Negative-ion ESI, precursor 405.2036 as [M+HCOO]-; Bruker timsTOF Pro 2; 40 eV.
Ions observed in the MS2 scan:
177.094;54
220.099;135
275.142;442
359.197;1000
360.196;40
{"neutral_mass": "360.2049", "formula": "C20H28N2O4", "smiles": "NC(=O)C1CCC(CNC(=O)c2cccc(OCC3CCCO3)c2)CC1"}
